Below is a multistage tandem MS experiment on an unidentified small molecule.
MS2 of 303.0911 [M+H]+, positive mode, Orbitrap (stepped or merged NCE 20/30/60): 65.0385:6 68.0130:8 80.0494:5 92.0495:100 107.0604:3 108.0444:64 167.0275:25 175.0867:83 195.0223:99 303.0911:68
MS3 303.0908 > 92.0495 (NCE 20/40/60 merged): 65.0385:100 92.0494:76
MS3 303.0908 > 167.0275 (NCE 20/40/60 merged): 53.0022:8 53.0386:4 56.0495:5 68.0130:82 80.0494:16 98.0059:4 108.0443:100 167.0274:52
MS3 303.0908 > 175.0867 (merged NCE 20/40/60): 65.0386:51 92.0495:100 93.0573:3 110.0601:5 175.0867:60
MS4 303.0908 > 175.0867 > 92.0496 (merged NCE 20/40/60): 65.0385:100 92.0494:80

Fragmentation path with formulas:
C14H15N4O2S+ -(C8H9N3O2S)-> C6H6N+
C14H15N4O2S+ -(C7H8N2O)-> C7H7N2OS+
C14H15N4O2S+ -(C4H4N2OS)-> C10H11N2O+ -(C4H5NO)-> C6H6N+
1. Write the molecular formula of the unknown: C14H14N4O2S
2. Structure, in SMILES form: O=C(CC1CSc2nccc(=O)n21)NCc1cccnc1
